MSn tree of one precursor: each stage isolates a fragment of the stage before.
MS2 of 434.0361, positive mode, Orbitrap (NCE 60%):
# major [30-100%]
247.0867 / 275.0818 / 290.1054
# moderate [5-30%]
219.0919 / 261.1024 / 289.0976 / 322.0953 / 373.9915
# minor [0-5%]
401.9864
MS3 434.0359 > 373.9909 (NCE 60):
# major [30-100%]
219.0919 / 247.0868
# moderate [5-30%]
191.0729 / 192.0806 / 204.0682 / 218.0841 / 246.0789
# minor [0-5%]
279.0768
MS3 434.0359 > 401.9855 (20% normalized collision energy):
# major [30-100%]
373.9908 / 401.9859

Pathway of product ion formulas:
C18H17IN3O2+ -(C2H6NO)-> C16H11IN2O+
C18H17IN3O2+ -(CH6N)-> C17H11IN2O2+
{"adduct": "[M+H]+", "formula": "C18H16IN3O2", "name": "6-iodo-4-(3-methoxyphenylamino)-8-methylquinoline-3-carboxamide", "smiles": "COc1cccc(Nc2c(C(N)=O)cnc3c(C)cc(I)cc23)c1"}
